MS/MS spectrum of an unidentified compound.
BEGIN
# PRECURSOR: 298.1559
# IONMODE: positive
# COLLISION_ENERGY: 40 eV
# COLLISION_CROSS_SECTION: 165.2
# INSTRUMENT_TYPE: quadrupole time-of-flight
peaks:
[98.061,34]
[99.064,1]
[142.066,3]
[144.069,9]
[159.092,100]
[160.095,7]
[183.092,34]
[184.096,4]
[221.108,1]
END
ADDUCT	[M+H]+
FORMULA	C17H19N3O2
SMILES	Cc1cc(NC(=O)CC2CCCC(=O)N2)c2ncccc2c1
